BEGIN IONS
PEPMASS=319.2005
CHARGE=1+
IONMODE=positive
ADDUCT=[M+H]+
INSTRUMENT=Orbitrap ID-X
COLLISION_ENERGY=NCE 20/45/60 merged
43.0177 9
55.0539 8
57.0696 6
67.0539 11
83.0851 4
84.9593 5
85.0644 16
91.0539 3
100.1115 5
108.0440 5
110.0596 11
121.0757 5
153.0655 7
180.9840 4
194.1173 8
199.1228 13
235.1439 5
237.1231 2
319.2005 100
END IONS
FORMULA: C18H26N2O3
GROUPS: urea; benzene ring
SMILES: O=C(Nc1ccc(OCC2CCCO2)cc1)NC1CCCCC1
